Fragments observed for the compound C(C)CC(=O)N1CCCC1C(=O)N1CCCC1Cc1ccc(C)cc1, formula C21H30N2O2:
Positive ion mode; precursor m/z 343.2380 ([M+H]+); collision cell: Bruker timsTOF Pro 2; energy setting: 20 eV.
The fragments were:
# LARGE (>30%)
140.1078; 168.1027
# MEDIUM (5-30%)
70.0669; 176.1444
# SMALL (<5%)
273.1968
